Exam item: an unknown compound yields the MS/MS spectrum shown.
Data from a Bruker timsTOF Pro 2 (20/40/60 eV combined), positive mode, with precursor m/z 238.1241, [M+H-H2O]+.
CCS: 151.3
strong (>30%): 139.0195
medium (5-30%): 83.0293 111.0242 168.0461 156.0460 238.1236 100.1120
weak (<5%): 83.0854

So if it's [M+H-H2O]+, the molecule itself is 238.1241 + 17.0033 = 255.1274 Da.
Within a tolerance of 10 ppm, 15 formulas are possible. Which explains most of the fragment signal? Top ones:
C13H18FNO3 +1.2 ppm, 100%
C6H18FN7OS -1.4 ppm, 92%
C7H19FN5O2P +5.3 ppm, 92%
C16H17NO2 +5.7 ppm, 88%
C13H18FNO3 (+1.2 ppm, RDBE 5) gives the best fit to the product ions.
Key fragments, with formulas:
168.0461 C8H7FNO2+, loss of C5H10
156.0460 C7H7FNO2+, loss of C6H10
139.0195 C7H4FO2+, loss of C6H13N
111.0242 C6H4FO+, loss of C7H13NO
83.0293 C5H4F+, loss of C8H13NO2
Identified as CC(C)C(C)(O)CNC(=O)c1cc(F)ccc1O (molecular formula C13H18FNO3).
